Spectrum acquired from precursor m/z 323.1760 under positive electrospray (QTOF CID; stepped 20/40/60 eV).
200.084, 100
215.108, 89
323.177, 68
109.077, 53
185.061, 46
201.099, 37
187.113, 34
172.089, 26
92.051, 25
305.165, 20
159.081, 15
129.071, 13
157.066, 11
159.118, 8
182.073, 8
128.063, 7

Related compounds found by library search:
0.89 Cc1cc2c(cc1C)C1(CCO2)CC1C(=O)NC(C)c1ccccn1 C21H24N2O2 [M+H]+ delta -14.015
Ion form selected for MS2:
[M+H]+
MolecularFormula:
C20H22N2O2
What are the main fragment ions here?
215.108 C14H15O2+; 200.084 C13H12O2+; 109.077 C6H9N2+
SMILES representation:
Cc1cc2c(cc1C)C1(CCO2)CC1C(=O)NCc1ccccn1
